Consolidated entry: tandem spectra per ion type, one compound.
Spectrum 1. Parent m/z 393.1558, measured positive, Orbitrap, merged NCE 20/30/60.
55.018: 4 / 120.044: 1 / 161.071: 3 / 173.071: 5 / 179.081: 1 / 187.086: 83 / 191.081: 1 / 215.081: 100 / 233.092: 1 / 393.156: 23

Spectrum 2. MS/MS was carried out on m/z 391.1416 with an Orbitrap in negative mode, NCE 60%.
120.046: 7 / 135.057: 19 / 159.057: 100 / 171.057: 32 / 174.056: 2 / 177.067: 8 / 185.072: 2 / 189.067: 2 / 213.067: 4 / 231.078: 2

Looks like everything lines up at 392.1485 from 393.1558 as [M+H]+; 392.1489 from 391.1416 as [M-H]- neutral.
Formula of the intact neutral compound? C21H20N4O4. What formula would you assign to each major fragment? from the [M-H]- precursor, 177.067 C9H9N2O2-; 171.057 C10H7N2O-; 159.057 C9H7N2O-; 135.057 C7H7N2O-; 120.046 C7H6NO-. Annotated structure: CN1C(=O)COc2cc(NC(=O)CCCc3nc(=O)c4ccccc4[nH]3)ccc21.
